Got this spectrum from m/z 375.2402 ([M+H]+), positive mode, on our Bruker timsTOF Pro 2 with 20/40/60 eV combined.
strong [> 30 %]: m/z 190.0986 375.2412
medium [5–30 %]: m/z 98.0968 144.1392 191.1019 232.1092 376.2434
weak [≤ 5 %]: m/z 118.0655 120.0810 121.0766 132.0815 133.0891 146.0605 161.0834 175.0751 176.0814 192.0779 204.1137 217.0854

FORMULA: C20H30N4O3
SMILES: CCOCC1CCCN(C(=O)CCc2c(C)nc3c(c2C)c(=O)[nH]n3C)C1
